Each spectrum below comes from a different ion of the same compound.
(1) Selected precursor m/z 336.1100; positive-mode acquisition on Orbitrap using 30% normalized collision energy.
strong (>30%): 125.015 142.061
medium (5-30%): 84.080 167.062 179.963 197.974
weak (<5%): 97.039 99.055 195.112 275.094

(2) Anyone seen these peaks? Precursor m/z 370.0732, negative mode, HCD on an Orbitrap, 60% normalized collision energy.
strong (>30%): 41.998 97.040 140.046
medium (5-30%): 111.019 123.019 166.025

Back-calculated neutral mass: 335.1027 from 336.1100 as [M+H]+, 335.1038 from 370.0732 as [M+Cl]-.
Which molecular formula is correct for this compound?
C16H18ClN3O3
Major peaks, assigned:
from the [M+H]+ precursor, 167.062 C10H12Cl+; 142.061 C5H8N3O2+; 125.015 C7H6Cl+; 97.039 C4H5N2O+; 84.080 C5H10N+
Structure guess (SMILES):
CCCC(C(=O)NCc1cc(=O)[nH]c(=O)[nH]1)c1ccc(Cl)cc1
